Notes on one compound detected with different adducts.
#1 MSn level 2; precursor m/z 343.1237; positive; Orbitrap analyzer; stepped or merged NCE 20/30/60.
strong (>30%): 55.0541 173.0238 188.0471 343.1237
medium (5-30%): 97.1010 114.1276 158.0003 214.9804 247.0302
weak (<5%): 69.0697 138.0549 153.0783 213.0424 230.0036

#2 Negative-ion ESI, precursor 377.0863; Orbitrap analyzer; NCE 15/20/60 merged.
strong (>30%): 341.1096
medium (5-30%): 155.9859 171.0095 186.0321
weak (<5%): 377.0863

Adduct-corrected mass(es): 342.1164 from 343.1237 as [M+H]+, 342.1169 from 377.0863 as [M+Cl]-.
{"formula": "C16H23ClN2O2S", "fragments": "from the [M+H]+ precursor, 214.9804 C8H6ClNO2S+; 188.0471 C8H11ClNO2+; 173.0238 C7H8ClNO2+; 97.1010 C7H13+; 55.0541 C4H7+", "smiles": "c1c(NC(=S)NC2CCCCCC2)c(OC)cc(Cl)c1OC"}
